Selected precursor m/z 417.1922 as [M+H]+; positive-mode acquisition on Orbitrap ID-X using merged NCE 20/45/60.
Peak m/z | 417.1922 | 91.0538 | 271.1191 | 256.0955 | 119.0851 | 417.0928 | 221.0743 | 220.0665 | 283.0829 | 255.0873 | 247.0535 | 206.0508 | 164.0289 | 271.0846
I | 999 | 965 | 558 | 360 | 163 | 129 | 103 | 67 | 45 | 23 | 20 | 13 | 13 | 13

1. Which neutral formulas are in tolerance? C23H32Cl2F2 (0.0 ppm), C24H24N4O3 (+0.2 ppm), C24H32O2S2 (+1.3 ppm), C20H32O7S (-4.7 ppm); 68 CHNOPSFCl formulas within 5 ppm
2. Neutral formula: C24H24N4O3
3. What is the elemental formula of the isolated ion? C24H25N4O3+
4. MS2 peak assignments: 283.0829 C14H11N4O3+, 271.1191 C14H15N4O2+, 119.0851 C9H11+, 91.0538 C7H7+
5. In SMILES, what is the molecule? CCC(C(=O)Nc1cc(-c2cn3nc(OC)ccc3n2)ccc1OC)c1ccccc1
